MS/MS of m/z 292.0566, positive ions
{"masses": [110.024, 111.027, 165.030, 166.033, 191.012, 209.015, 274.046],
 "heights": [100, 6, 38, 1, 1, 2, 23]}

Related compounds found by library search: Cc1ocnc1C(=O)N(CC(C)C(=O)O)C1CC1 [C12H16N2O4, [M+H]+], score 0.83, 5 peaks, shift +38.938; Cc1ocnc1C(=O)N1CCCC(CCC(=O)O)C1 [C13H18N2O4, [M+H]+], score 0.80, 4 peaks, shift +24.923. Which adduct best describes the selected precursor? [M+H]+. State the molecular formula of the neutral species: C12H9N3O6. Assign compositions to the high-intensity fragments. 274.046 C12H8N3O5+, 165.030 C7H5N2O3+, 110.024 C5H4NO2+. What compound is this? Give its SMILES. Cc1cc(C(=O)Nc2cc(C(=O)O)cc([N+](=O)[O-])c2)no1. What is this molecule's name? 3-(5-methyl-1,2-oxazole-3-amido)-5-nitrobenzoic acid. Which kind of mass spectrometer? Bruker timsTOF Pro 2. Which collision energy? 20 eV. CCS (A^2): 169.7.
